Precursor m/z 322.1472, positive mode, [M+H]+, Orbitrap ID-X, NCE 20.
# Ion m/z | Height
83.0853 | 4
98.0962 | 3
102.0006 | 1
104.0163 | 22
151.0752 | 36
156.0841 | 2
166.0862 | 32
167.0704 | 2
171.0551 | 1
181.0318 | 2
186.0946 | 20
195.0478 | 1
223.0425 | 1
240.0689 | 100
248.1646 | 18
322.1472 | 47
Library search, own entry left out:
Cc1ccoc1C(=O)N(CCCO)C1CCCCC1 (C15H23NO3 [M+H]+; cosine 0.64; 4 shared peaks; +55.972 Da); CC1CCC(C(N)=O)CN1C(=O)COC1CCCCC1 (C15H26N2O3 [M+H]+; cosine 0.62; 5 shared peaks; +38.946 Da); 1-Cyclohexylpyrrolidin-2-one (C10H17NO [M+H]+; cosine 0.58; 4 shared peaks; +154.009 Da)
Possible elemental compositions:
C17H23NO3S (+0.2 ppm), C17H21ClFN3 (-2.7 ppm), C14H24FNO4S (-3.4 ppm); 16 CHNOPSFCl formulas within 5 ppm
What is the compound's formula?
C17H23NO3S
What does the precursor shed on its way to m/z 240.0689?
C6H10
Proposed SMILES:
COc1ccc(OC)c(C2SCC(=O)N2C2CCCCC2)c1
